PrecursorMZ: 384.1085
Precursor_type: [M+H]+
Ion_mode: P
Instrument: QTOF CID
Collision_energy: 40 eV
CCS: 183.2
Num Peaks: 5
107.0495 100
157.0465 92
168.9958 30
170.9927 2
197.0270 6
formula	C18H19F2NO4S
smiles	CCS(=O)(=O)c1ccccc1C(=O)N(C)Cc1ccc(OC(F)F)cc1
